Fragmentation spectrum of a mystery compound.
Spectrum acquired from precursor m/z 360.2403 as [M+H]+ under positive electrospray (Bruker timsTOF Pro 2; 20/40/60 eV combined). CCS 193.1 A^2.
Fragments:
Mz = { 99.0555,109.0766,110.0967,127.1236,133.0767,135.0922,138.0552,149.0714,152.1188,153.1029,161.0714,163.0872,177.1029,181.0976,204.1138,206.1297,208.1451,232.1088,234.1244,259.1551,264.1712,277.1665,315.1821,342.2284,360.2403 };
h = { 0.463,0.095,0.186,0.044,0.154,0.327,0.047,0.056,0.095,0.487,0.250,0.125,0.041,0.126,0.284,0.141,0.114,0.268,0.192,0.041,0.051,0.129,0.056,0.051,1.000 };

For [M+H]+ the neutral molecule weighs 360.2403 - 1.0073 = 359.2330.
10 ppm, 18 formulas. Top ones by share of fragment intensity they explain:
C16H30FN5O3 -0.7 ppm, 55%
C17H34N3O3P -2.1 ppm, 57%
C19H29N5O2 +2.5 ppm, 100%
C14H30ClN9 +4.9 ppm, 69%
C16H33N5O2S -6.9 ppm, 52%
Peak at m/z 342.2284: consistent with C19H28N5O+ from C19H29N5O2, impossible for C14H30ClN9.
Preferred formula C19H29N5O2 -- +2.5 ppm, RDBE 8, strongest fragment support.
Fragments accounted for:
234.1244 C12H16N3O2+, loss of C7H14N2
232.1088 C12H14N3O2+, loss of C7H16N2
204.1138 C11H14N3O+, loss of C8H16N2O
161.0714 C9H9N2O+, loss of C10H21N3O
153.1029 C8H13N2O+, loss of C11H17N3O
135.0922 C8H11N2+, loss of C11H19N3O2
133.0767 C8H9N2+, loss of C11H21N3O2
110.0967 C7H12N+, loss of C12H18N4O2
99.0555 C4H7N2O+, loss of C15H23N3O
Matched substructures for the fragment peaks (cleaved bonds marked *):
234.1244 *C(=O)C1CC(=O)N(CC)C1c1cnn(C)c1C
232.1088 *C(=O)C1CC(=O)N(CC)C1c1cnn(C)c1C
204.1138 *C1CC(=O)N(CC)C1c1cnn(C)c1C
153.1029 *C(=O)NCCN1CC=CCC1
Record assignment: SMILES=CCN1C(=O)CC(C(=O)NCCN2CC=CCC2)C1c1cnn(C)c1C; formula=C19H29N5O2
